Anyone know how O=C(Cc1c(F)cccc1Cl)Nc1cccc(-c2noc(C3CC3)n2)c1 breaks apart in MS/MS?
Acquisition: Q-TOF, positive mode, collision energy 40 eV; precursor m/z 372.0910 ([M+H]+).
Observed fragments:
mass:
69.0335 93.0574 134.0717 143.0059 202.0971 304.0653
I:
100 9 51 43 4 12
ann:
- [C6H7N+] [C7H8N3+] [C7H5ClF+] [C11H12N3O+] [C15H12ClFN3O+]
CCS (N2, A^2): 192.0
